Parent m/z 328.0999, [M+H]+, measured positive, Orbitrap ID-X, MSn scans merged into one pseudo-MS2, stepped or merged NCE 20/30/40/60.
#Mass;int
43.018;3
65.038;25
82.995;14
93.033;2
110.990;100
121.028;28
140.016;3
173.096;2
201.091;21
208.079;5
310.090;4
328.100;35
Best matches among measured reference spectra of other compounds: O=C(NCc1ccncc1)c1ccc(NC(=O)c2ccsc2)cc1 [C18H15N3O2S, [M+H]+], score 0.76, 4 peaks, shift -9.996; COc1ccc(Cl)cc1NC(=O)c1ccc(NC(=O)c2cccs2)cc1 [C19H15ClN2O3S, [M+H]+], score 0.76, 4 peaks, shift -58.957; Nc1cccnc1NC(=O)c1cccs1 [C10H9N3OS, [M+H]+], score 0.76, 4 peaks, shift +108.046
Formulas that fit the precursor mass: C8H15F2N7O3S (+0.3 ppm), C18H17NO3S (-0.9 ppm), C10H21N3O5S2 (+1.1 ppm), C12H18N5O2PS (+2.3 ppm); 31 CHNOPSFCl formulas within 5 ppm
What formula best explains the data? C18H17NO3S
Assign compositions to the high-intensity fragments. 310.090 C18H16NO2S+; 208.079 C11H14NOS+; 201.091 C13H13O2+; 121.028 C7H5O2+; 110.990 C5H3OS+; 82.995 C4H3S+; 65.038 C5H5+; 43.018 C2H3O+
Number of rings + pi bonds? 11
What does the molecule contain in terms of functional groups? amide, ketone, benzene ring, piperidine, thiophene
Connectivity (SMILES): O=C1CC2(CCN(C(=O)c3cccs3)CC2)Oc2ccccc21
